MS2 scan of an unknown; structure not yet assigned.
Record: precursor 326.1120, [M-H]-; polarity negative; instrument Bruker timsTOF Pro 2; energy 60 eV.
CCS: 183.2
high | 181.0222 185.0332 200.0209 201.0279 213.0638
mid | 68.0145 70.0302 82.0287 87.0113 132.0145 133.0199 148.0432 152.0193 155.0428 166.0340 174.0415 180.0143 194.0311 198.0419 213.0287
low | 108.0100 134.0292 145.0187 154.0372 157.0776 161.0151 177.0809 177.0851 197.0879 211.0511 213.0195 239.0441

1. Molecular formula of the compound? C15H16F3N3O2
2. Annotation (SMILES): CCCNc1ccc(C(F)(F)F)cc1NC(=O)Cc1ccon1
